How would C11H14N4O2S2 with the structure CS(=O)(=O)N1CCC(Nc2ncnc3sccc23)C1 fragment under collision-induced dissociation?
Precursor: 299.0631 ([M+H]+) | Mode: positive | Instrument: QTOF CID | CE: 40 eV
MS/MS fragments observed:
70.0659   119, 135.0015   55, 136.0095   74, 148.0433   58, 150.0254   55, 151.0327   90, 152.0281   872, 165.0359   148, 176.0282   287, 177.0358   274, 178.0439   999, 190.0441   237, 192.0593   51, 219.0705   131, 221.0861   81, 299.0637   308
CCS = 162.1
